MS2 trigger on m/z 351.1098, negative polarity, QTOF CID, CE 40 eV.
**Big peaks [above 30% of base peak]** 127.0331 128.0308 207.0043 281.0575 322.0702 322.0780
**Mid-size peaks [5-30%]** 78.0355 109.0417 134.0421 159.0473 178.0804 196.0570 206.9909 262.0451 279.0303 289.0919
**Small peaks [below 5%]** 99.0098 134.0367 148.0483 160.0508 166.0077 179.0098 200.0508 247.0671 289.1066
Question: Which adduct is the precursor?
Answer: [M-H]-
Question: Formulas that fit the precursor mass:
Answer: C16H18F2N4OS (+0.4 ppm), C10H20N6O6S (+1.6 ppm), C18H21FO4S (+7.4 ppm), C14H26ClN2O2PS (+8.4 ppm); 91 CHNOPSFCl formulas within 10 ppm
Question: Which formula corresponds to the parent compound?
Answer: C16H18F2N4OS
Question: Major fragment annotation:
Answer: 322.0702 C14H12F2N4OS-; 289.0919 C14H14FN4S-; 262.0451 C12H9FN3OS-; 166.0077 C6H4N3OS-; 127.0331 C5H7N2S-; 109.0417 C5H5N2O-
Question: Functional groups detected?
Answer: amide, aniline nitrogen, benzene ring, piperazine, thiazole, aryl fluoride
Question: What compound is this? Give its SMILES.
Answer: CCNc1nc(C(=O)N2CCN(c3cc(F)ccc3F)CC2)cs1
